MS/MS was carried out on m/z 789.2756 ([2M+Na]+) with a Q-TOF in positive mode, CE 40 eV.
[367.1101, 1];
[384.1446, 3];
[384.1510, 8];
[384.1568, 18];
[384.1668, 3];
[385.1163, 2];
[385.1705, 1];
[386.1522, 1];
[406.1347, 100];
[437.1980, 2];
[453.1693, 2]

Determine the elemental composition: C21H19F2N3O2
